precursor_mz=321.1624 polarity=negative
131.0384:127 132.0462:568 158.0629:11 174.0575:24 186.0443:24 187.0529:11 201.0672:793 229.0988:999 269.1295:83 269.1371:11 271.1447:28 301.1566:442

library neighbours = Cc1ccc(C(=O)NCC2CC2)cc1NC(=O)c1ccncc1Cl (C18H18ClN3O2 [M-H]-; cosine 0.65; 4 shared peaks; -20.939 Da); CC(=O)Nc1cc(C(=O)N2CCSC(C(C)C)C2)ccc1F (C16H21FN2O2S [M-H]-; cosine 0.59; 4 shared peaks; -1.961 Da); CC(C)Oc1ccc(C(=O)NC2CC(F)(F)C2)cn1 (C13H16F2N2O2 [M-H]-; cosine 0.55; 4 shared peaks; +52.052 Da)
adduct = [M-H]-
neutral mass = 322.1693
formula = C17H23FN2O3
smiles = COC1(C)CC(NC(=O)c2ccc(F)c(NC(C)=O)c2)C1(C)C
instrument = Bruker timsTOF Pro 2
collision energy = 40 eV
ccs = 184.4
